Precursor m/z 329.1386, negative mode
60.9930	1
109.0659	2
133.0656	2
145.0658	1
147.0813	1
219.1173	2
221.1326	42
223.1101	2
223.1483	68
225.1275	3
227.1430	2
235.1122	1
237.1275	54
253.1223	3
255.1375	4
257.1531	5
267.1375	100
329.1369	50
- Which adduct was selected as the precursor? [M-H]-
- What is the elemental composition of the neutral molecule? C19H22O5
- Which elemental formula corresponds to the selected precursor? C19H21O5-
- Top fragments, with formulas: 267.1375 C18H19O2-, 257.1531 C17H21O2-, 255.1375 C17H19O2-, 253.1223 C17H17O2-, 237.1275 C17H17O-, 223.1483 C17H19-, 221.1326 C17H17-
- If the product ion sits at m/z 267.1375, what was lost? CH2O3
- From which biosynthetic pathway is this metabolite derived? Terpenoids; Diterpenoids
- What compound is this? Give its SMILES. C=C1CC23CC1CCC2C1=CC2OC(=O)C(C)(C2O)C1C3C(=O)O
- Can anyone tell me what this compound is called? 13-Deoxy-Isogibberellic acid
- List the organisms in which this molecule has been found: Spinacia oleracea
- Instrument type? Orbitrap ID-X
- Which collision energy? NCE 15
